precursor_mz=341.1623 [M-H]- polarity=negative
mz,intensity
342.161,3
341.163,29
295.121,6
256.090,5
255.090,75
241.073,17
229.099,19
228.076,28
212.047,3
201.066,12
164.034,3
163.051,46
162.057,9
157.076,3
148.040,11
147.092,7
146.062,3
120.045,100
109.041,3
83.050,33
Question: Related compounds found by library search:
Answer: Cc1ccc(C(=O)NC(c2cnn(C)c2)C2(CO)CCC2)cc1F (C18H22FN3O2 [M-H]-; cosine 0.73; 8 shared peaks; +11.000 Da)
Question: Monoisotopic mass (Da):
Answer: 342.1692
Question: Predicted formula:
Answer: C18H22N4O3
Question: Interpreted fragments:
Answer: 255.090 C13H11N4O2-, 163.051 C8H7N2O2-, 120.045 C7H6NO-
Question: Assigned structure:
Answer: Cn1cc(C(NC(=O)c2ccc(C(N)=O)cc2)C2(CO)CCC2)cn1
Question: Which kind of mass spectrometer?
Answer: Bruker timsTOF Pro 2
Question: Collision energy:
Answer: 40 eV
Question: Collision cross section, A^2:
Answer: 192.0
